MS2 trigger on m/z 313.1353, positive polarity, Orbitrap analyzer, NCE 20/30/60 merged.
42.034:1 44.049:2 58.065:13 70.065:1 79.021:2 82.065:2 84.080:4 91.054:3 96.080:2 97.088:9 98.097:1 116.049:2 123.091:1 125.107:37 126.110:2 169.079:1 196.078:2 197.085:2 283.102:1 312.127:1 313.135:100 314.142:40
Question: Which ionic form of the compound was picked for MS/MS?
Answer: [M]+
Question: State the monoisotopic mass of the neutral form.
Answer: 313.1361
Question: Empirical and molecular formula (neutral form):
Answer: C16H19N5S
Question: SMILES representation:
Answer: CN1CCCC(c2nnc3sc(Cc4ccccc4)nn23)C1
